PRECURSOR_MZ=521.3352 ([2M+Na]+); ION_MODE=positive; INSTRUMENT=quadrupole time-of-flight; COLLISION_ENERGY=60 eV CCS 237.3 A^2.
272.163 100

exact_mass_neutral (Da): 249.1729
Formula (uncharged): C15H23NO2
